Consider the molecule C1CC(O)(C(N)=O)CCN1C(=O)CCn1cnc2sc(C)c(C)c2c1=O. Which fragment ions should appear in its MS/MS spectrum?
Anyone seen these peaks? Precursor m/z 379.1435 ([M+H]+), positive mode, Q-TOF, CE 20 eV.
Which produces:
mz 181.0433 intensity 10 C8H9N2OS+
mz 199.1080 intensity 20 C9H15N2O3+
mz 235.0542 intensity 100 C11H11N2O2S+
mz 379.1443 intensity 20 C17H23N4O4S+
